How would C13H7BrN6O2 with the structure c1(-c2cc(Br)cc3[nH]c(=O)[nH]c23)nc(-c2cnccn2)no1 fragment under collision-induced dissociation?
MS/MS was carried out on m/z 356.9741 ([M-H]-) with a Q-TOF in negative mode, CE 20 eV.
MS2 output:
249.0566 3
251.9409 9
277.0477 42
277.9449 6
313.9681 17
356.9744 100
